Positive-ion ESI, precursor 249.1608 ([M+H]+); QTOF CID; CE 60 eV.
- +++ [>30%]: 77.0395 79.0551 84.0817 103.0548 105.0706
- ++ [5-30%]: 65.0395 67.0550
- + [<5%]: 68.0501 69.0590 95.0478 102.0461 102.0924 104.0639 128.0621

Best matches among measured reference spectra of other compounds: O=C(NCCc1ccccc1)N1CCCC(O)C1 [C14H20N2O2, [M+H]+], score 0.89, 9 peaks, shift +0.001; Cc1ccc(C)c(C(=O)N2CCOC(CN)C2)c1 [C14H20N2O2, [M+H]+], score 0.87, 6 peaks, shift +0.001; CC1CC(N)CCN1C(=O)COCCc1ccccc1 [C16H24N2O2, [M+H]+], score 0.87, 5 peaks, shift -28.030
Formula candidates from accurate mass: C11H21FN2O3 (-0.4 ppm), C14H20N2O2 (+4.2 ppm), C11H24N2O2S (-9.4 ppm); 7 CHNOPSFCl formulas within 10 ppm
What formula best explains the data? C14H20N2O2
What's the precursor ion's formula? C14H21N2O2+
Which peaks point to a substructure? 77.0395 = phenyl
Identified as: 3-[1-(hydroxymethyl)cyclobutyl]-1-(2-phenylethyl)urea
Structure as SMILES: O=C(NCCc1ccccc1)NC1(CO)CCC1
